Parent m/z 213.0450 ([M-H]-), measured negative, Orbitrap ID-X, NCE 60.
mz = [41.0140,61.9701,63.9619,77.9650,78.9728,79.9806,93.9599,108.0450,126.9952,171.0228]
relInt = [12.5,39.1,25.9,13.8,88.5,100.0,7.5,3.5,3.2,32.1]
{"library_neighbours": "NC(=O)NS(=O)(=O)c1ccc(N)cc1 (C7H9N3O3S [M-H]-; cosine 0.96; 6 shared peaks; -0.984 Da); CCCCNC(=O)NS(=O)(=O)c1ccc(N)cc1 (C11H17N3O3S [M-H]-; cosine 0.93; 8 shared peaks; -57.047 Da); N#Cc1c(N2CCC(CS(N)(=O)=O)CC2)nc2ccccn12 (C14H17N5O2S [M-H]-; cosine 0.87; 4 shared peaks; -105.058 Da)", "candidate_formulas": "C7H10N4O2S (-0.8 ppm), C6H12ClFN2O3 (+1.1 ppm), C7H7F5N2 (-3.1 ppm), C15H6N2 (-3.8 ppm); 8 CHNOPSFCl formulas within 5 ppm", "formula": "C7H10N4O2S", "fragments": "63.9619 O2S-; 41.0140 CHN2-", "smiles": "O=S(=O)(N=C(N)N)c1ccc(N)cc1", "name": "sulfaguanidine"}
